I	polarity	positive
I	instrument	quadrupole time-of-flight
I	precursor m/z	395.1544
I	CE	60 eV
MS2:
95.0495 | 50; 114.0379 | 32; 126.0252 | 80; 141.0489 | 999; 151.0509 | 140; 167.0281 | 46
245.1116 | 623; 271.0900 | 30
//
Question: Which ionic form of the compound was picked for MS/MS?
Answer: [M+H]+
Question: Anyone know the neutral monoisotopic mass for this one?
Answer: 394.1463
Question: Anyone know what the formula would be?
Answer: C21H22N4O2S
Question: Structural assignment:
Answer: Cc1n[nH]c(=O)c(C(=O)N(C)c2nc3c(s2)CC(c2ccccc2)CC3)c1C
